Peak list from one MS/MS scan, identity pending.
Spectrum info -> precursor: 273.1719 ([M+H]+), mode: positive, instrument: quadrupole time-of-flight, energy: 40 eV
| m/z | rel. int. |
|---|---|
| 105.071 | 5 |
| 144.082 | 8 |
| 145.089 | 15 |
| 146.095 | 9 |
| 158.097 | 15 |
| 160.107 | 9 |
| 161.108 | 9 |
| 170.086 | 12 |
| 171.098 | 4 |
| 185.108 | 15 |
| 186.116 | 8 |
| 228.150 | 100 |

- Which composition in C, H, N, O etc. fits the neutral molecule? C15H20N4O
- What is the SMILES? c1(NC(C)C(N)=O)cc(C)n(-c2cc(C)cc(C)c2)n1
